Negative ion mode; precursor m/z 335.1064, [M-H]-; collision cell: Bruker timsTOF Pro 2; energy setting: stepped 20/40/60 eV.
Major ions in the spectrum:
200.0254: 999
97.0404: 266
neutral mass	336.1144
formula	C16H20N2O4S
fragments	200.0254 C7H8N2O3S-; 97.0404 C4H5N2O-
smiles	N(C(=O)C(C)S(=O)Cc1cc(C)ccc1OC)c1cc(C)no1
